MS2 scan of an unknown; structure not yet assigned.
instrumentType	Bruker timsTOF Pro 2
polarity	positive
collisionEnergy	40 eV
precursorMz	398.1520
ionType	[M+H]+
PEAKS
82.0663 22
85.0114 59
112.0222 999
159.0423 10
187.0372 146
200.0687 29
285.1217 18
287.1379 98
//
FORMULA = C19H22F3N3OS
SMILES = Cc1ccc(C(=O)N(Cc2scnc2C)CC2CCNC2)cc1C(F)(F)F
NAME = 4-methyl-N-[(4-methyl-1,3-thiazol-5-yl)methyl]-N-[(pyrrolidin-3-yl)methyl]-3-(trifluoromethyl)benzamide
